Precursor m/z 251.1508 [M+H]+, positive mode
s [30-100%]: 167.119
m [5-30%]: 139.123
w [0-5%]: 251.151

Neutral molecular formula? C12H18N4O2
Best-matching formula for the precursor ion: C12H19N4O2+
What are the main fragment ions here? 167.119 C9H15N2O+; 139.123 C8H15N2+
Molecular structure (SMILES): C=CCN1CCC(N(C)Cc2nnc(C)o2)C1=O
Instrument: Bruker timsTOF Pro 2
Which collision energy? 20 eV
Collision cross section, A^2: 155.2
